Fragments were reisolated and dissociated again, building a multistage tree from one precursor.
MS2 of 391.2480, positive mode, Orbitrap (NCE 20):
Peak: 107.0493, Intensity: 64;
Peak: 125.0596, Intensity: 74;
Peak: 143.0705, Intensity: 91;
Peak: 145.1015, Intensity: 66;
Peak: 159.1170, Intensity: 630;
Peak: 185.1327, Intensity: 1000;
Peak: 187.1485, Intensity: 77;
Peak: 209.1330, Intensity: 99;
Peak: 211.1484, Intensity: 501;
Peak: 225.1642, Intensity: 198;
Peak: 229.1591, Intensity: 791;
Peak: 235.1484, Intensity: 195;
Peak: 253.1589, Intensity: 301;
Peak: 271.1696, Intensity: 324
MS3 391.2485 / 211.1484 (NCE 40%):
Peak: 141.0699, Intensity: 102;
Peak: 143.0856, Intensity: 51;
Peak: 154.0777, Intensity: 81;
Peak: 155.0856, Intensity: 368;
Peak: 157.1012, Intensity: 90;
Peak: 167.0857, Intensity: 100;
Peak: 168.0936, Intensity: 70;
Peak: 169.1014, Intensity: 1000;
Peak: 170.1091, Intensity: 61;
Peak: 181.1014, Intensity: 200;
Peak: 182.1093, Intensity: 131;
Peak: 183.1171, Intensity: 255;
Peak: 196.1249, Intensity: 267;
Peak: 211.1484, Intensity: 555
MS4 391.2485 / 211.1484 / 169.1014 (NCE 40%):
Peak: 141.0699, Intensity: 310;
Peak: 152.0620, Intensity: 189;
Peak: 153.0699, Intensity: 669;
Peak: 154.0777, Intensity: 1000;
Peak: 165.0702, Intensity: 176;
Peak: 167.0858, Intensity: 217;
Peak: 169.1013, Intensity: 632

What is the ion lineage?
C23H35O5+, minus C7H16O5 gives C16H19+, minus C3H6 gives C13H13+
1. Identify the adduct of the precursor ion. [M+H-H2O]+
2. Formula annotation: C23H36O6
3. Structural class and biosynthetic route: Polyketides / Cyclic polyketides
4. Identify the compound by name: Mevinic acid
5. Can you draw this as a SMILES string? CCC(C)C(=O)OC1CCC=C2C=CC(C)C(CCC(O)CC(O)CC(=O)O)C21
